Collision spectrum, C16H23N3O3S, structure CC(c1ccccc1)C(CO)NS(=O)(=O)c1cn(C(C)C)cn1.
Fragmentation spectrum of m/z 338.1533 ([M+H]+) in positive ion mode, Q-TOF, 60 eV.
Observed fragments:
65.0389 <4>
67.0293 <5>
70.0652 <3>
77.0388 <21>
79.0546 <22>
87.0009 <5>
91.0549 <100>
103.0549 <16>
105.0706 <46>
109.0766 <9>
115.0558 <5>
116.0620 <7>
128.0640 <2>
129.0697 <3>
130.9919 <55>
131.0861 <4>
132.0804 <2>
132.9877 <3>
148.0187 <3>
173.0388 <9>
CCS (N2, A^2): 180.3
